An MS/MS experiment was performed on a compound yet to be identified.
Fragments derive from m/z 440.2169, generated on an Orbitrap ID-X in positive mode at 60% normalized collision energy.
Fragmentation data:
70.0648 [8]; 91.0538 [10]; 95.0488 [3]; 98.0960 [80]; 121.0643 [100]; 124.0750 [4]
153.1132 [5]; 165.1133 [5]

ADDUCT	[M+H]+
FRAGMENTS	124.0750 C7H10NO+, 121.0643 C8H9O+, 98.0960 C6H12N+, 91.0538 C7H7+, 70.0648 C4H8N+
FORMULA	C24H29N3O5
NAME	N1-(2,3-DIHYDRO-1,4-BENZODIOXIN-6-YL)-N3-[(3-METHOXYPHENYL)METHYL]-3-METHYLPIPERIDINE-1,3-DICARBOXAMIDE
SMILES	COc1cccc(CNC(=O)C2(C)CCCN(C(=O)Nc3ccc4c(c3)OCCO4)C2)c1
